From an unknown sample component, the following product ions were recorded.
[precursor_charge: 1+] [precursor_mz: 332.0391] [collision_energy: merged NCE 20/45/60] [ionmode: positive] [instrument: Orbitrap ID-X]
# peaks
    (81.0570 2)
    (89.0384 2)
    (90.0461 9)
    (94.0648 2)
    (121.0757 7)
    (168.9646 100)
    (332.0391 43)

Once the [M+H]+ adduct is accounted for, M = 332.0391 - 1.0073 = 331.0318 Da.
The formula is C15H14BrN3O (-0.6 ppm, RDBE 10).
Sub-formulas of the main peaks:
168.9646 C7H6Br+, loss of C8H9N3O
121.0757 C7H9N2+, loss of C8H6BrNO
90.0461 C7H6+, loss of C8H9BrN3O
Bond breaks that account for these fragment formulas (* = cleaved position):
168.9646 *Cc1ccc(Br)cc1
121.0757 *c1cc2c(nn1)CCC2
90.0461 *Cc1ccc(*)cc1
This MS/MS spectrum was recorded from O=C(NCc1ccc(Br)cc1)c1cc2c(nn1)CCC2, which has the formula C15H14BrN3O.
